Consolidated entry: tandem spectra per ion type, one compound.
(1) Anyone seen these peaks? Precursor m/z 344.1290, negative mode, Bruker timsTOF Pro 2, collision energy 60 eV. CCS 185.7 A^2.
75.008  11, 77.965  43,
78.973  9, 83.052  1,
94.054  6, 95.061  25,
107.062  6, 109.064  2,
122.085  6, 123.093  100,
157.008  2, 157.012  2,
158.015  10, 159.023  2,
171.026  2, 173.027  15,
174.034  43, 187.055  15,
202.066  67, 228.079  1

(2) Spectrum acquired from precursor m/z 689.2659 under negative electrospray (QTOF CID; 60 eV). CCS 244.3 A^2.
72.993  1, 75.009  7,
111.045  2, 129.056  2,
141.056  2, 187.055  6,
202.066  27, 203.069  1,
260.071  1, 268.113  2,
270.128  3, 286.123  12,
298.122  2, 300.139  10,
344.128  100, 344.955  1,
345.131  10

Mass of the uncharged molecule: 345.1363 from 344.1290 as [M-H]-, 345.1366 from 689.2659 as [2M-H]-.
- MolecularFormula: C14H23N3O5S
- What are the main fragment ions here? from the [2M-H]- precursor, 344.128 C14H22N3O5S-; 300.139 C13H22N3O3S-; 286.123 C12H20N3O3S-; 202.066 C7H12N3O2S-; 75.009 C2H3O3-
- SMILES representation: CCn1nc(C)c(S(=O)(=O)N2CCC(OCC(=O)O)CC2)c1C
